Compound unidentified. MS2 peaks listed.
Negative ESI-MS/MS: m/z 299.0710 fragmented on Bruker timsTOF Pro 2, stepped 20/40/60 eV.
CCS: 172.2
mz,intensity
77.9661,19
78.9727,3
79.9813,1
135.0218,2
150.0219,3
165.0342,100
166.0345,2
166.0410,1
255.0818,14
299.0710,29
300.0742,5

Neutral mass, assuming [M-H]-: 299.0710 + 1.0073 = 300.0783 Da.
The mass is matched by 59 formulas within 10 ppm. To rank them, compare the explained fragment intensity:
C12H16N2O5S +0.9 ppm, 97%
C9H17FN2O6S -2.9 ppm, 97%
C7H17ClN6O3S +3.8 ppm, 97%
C11H14FN4O3P -1.6 ppm, 96%
C8H15F2N4O4P -5.4 ppm, 94%
Candidate C12H16N2O5S preferred (+0.9 ppm, RDBE 6); candidates such as C9H17FN2O6S achieve the same coverage only with more heteroatom kinds.
Fragment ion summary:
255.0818 C11H15N2O3S-, loss of carbon dioxide (CO2)
165.0342 C4H9N2O3S-, loss of C8H6O2
150.0219 C4H8NO3S-, loss of C8H7NO2
77.9661 NO2S-, loss of C12H15NO3
The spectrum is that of 4-{[(morpholine-4-sulfonyl)amino]methyl}benzoic acid, C12H16N2O5S, SMILES O=C(O)c1ccc(CNS(=O)(=O)N2CCOCC2)cc1.
